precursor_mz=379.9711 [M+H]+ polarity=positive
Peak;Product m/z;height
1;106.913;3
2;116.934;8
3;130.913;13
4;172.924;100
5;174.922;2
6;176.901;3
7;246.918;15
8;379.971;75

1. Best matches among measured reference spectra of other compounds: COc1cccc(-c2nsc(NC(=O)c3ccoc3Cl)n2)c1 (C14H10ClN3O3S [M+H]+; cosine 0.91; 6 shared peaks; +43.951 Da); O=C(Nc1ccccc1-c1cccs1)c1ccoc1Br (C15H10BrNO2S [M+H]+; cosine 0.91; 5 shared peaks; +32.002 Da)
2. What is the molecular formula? C14H10BrN3O3S
3. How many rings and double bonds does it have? 11
4. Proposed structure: COc1cccc(-c2nsc(NC(=O)c3ccoc3Br)n2)c1
5. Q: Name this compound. 2-bromo-N-[3-(3-methoxyphenyl)-1,2,4-thiadiazol-5-yl]furan-3-carboxamide
6. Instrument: Bruker timsTOF Pro 2
7. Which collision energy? stepped 20/40/60 eV
8. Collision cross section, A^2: 175.4
